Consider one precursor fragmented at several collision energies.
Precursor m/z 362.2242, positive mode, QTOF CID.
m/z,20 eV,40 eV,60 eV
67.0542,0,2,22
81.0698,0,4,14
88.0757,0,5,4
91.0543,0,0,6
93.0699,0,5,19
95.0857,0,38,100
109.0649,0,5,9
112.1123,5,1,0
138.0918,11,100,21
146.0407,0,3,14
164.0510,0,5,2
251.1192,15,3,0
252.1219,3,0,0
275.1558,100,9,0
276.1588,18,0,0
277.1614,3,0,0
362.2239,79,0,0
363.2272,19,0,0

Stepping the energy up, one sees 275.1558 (C16H20FN2O+) lose its lead to 95.0857 (C7H11+).
1. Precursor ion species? [M+H]+
2. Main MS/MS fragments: 275.1558 C16H20FN2O+; 251.1192 C13H16FN2O2+; 146.0407 C9H5FN+; 138.0918 C8H12NO+; 95.0857 C7H11+; 93.0699 C7H9+; 81.0698 C6H9+; 67.0542 C5H7+
3. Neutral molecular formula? C20H28FN3O2
4. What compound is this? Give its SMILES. O=C(NCC(c1ccccc1F)N1CCOCC1)N1CCC2CCCC21
